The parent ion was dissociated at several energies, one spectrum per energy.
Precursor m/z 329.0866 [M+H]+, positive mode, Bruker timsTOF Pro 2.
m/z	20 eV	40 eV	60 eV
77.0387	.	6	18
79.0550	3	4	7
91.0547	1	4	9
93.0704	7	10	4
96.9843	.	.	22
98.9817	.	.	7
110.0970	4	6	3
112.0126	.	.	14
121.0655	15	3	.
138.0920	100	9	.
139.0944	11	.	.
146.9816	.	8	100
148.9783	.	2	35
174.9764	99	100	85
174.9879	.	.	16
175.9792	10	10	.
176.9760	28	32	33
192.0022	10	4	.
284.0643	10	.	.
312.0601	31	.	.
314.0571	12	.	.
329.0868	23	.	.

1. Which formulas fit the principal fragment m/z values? 312.0601 C15H13ClF2NO2+; 192.0022 C7H5ClF2NO+; 174.9764 C7H2ClF2O+; 146.9816 C6H2ClF2+; 112.0126 C6H2F2+; 93.0704 C7H9+; 77.0387 C6H5+
2. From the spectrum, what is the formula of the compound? C15H15ClF2N2O2
3. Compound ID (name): 2-chloro-N-[(2S,3R)-2-cyclopropyl-6-oxopiperidin-3-yl]-3,6-difluorobenzamide
4. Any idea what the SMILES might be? O=C1CCC(NC(=O)c2c(F)ccc(F)c2Cl)C(C2CC2)N1
